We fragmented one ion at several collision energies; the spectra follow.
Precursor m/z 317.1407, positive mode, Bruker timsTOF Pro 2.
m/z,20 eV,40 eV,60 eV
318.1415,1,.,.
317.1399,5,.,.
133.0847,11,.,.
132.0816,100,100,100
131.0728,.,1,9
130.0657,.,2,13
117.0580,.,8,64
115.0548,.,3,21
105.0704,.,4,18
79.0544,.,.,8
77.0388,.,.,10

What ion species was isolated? [M+H]+. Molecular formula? C19H16N4O. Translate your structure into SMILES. N#CCn1c(CN2CCc3ccccc32)nc2ccccc2c1=O. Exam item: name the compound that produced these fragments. 2-{2-[(2,3-dihydro-1H-indol-1-yl)methyl]-4-oxo-3,4-dihydroquinazolin-3-yl}acetonitrile.
